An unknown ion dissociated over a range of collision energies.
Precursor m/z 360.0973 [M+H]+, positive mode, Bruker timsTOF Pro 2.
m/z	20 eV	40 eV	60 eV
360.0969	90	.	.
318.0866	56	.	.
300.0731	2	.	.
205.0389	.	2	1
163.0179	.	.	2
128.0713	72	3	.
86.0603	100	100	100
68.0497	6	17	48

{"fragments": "318.0866 C13H12F4N3O2+, 128.0713 C6H10NO2+, 86.0603 C4H8NO+, 68.0497 C4H6N+", "formula": "C15H13F4N3O3", "smiles": "CC(=O)N1CC(O)CC1c1nc(-c2cc(F)ccc2C(F)(F)F)no1"}
